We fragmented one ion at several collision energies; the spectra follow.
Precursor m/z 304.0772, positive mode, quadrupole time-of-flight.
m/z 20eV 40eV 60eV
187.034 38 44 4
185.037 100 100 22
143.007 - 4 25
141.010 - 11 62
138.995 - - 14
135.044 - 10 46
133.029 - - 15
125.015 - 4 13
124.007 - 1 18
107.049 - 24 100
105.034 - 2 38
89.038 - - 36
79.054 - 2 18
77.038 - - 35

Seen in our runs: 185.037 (C9H10ClO2+) tops the low-energy scan, 107.049 (C7H7O+) tops the high-energy scan.
Ionized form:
[M+H]+
Peak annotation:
185.037 C9H10ClO2+; 141.010 C7H6ClO+; 138.995 C7H4ClO+; 135.044 C8H7O2+; 133.029 C8H5O2+; 125.015 C7H6Cl+; 107.049 C7H7O+; 105.034 C7H5O+
Elemental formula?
C13H18ClNO3S
Structure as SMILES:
COc1ccc(CN2CCS(=O)CC2)c(Cl)c1OC
